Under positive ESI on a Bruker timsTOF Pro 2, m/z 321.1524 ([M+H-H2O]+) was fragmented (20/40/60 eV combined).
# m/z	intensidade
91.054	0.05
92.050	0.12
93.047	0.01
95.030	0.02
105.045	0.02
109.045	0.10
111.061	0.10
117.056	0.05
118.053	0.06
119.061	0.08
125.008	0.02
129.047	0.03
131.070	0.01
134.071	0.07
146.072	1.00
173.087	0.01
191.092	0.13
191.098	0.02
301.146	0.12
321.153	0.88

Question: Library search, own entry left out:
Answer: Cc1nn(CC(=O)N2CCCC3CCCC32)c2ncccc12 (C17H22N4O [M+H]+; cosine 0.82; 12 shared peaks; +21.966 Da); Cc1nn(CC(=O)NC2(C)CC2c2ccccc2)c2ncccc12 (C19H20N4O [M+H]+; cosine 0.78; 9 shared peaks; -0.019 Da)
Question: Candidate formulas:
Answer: C16H20F2N4O2 (+0.8 ppm), C11H21ClF2N8 (+3.3 ppm), C12H27N4O3PS (+4.6 ppm); 48 CHNOPSFCl formulas within 10 ppm
Question: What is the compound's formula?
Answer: C16H20F2N4O2
Question: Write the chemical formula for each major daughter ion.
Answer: 301.146 C16H18FN4O+; 191.092 C9H11N4O+; 146.072 C8H8N3+
Question: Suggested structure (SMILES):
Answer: Cc1nn(CC(=O)NCC2(O)CCC(F)(F)CC2)c2ncccc12
